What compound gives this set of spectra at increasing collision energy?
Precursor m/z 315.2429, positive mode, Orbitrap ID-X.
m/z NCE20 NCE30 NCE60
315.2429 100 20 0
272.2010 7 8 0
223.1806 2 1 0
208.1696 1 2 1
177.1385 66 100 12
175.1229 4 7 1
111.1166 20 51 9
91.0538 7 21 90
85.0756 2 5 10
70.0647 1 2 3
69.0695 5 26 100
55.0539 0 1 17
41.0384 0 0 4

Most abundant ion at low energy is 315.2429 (C20H31N2O+); at high energy it is 69.0695 (C5H9+).
1. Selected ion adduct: [M+H]+
2. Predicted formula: C20H30N2O
3. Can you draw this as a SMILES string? CCC1CCC(C(=O)N2CCN(Cc3ccccc3)CC2)CC1
